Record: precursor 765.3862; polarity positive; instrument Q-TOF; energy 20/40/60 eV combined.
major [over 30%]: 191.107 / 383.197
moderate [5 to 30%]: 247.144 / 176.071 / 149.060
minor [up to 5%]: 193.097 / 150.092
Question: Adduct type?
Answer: [2M+H]+
Question: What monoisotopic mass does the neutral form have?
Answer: 382.1893
Question: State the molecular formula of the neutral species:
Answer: C22H26N2O4
Question: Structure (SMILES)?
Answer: CC(C)C(NC(=O)N1CCc2ccc(O)cc2C1)c1ccc2c(c1)OCCO2
